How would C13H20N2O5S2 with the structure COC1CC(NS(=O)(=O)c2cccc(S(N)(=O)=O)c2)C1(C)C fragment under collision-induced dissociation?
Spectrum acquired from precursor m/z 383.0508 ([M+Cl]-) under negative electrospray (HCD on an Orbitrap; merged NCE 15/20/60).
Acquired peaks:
63.962=0.05 [O2S-] 78.973=0.03 [HNO2S-] 79.981=0.14 [H2NO2S-] 92.051=0.03 [C6H6N-] 155.005=0.30 156.013=0.20 [C6H6NO2S-] 164.005=0.05 165.997=0.04 [C7H4NO2S-] 197.003=0.02 219.975=0.08 [C6H6NO4S2-] 227.968=0.04 229.960=0.02 [C7H4NO4S2-] 347.074=1.00 [C13H19N2O5S2-] 383.051=0.08
